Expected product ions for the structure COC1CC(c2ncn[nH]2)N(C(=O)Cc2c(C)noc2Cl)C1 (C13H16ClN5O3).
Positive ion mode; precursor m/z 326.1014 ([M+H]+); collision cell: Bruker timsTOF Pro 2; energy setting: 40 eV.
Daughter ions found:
**abundant (30-100%)** 68.050 [C4H6N+] 70.040 [C2H4N3+] 74.060 [C3H8NO+] 100.076 [C5H10NO+] 120.056 [C6H6N3+] 130.006 [C5H5ClNO+] 137.083 [C6H9N4+] 169.109 [C7H13N4O+]
**less abundant (5-30%)** 75.995 [C2H3ClN+] 78.035 [C5H4N+] 94.029 [C5H4NO+] 96.056 [C4H6N3+] 102.011 [C4H5ClN+] 135.056 139.087 [C7H11N2O+]
**low abundance (0-5%)** 98.061 [C5H8NO+] 112.040 [C5H6NO2+] 135.067 [C6H7N4+]
CCS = 170.4
